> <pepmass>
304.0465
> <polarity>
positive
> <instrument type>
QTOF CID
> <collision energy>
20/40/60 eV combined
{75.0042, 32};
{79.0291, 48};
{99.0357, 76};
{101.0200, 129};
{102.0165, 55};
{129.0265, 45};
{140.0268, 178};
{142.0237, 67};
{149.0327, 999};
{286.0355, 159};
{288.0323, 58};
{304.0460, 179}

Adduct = [M+H]+
Neutral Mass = 303.0386
Precursor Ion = C12H10ClF3N3O+
Fragments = 286.0355 C12H8ClF3N3+, 149.0327 C5H4F3N2+, 99.0357 C4H4FN2+, 79.0291 C4H3N2+
Neutral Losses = H2O (water) to 286.0355
Formula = C12H9ClF3N3O
Rdbe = 8
Groups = amide; benzene ring; pyrazole; trifluoromethyl; aryl chloride
Smiles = O=C(Cn1ccc(C(F)(F)F)n1)Nc1cccc(Cl)c1
Name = N-(3-chlorophenyl)-2-[3-(trifluoromethyl)-1H-pyrazol-1-yl]acetamide
